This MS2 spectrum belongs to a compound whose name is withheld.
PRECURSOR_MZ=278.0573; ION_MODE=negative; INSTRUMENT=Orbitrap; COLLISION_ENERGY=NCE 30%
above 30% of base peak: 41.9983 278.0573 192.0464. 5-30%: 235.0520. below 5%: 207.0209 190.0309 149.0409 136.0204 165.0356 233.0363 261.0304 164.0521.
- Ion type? [M-H]-
- Neutral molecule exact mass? 279.0655
- Fragment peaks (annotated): 235.0520 C11H8FN2O3-; 207.0209 C9H4FN2O3-; 192.0464 C10H7FNO2-; 41.9983 CNO-
- Do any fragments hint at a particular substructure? 41.9983 = cyanate
- Formula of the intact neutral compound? C12H10FN3O4
- Degrees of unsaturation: 9
- Present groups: amide; imide; urea; benzene ring; aryl fluoride
- Compound: Fidarestat
- What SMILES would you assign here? NC(=O)C1CC2(NC(=O)NC2=O)c2cc(F)ccc2O1
